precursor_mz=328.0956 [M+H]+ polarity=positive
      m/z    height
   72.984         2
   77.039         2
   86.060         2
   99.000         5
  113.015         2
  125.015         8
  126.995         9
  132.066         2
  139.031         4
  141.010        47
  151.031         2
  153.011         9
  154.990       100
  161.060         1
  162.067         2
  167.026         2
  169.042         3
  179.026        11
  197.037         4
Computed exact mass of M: 327.0874. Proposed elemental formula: C15H18ClNO5. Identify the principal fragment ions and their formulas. 179.026 C10H8ClO+, 154.990 C7H4ClO2+, 141.010 C7H6ClO+. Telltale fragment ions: 125.015 = chlorobenzyl. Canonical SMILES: O=C(c1cc(Cl)ccc1OCCC)N1CCOC(C(=O)O)C1. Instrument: Bruker timsTOF Pro 2. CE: 40 eV. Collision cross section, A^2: 171.0.
